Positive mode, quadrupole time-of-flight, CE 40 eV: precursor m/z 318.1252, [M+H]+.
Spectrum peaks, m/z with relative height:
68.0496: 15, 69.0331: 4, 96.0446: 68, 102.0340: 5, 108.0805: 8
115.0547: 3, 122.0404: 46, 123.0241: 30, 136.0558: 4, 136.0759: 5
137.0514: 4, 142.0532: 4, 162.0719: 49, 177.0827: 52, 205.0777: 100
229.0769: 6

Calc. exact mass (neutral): 317.1176
Ion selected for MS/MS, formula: C16H17FN3O3+
Major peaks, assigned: 205.0777 C11H10FN2O+; 177.0827 C10H10FN2+; 108.0805 C7H10N+; 96.0446 C5H6NO+; 68.0496 C4H6N+
Identify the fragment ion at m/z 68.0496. C4H6N+
Seeing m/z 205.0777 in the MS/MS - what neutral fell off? C5H7NO2
Which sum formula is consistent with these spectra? C16H16FN3O3
Rings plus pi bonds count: 10
Identify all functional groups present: amide, alcohol, benzene ring, aryl fluoride
Resolved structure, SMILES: C=CC(O)C(=O)N1CC(C)(c2nnc(-c3ccccc3F)o2)C1
